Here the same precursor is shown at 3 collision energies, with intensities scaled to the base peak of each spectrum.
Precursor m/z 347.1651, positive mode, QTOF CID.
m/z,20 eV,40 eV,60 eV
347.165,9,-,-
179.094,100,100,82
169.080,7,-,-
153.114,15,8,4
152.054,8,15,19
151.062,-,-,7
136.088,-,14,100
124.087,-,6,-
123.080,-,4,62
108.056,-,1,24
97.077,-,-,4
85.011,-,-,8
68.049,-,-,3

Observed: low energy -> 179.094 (C8H11N4O+) base peak; high energy -> 136.088 (C7H10N3+) base peak.
Q: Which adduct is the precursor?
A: [M+H]+
Q: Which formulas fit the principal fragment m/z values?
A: 179.094 C8H11N4O+; 153.114 C7H13N4+; 152.054 C8H10NS+; 136.088 C7H10N3+; 108.056 C5H6N3+
Q: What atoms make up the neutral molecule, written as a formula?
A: C16H22N6OS
Q: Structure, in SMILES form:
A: CC(NC(=O)NCCc1nnc2n1CCC2)c1csc(C2CC2)n1
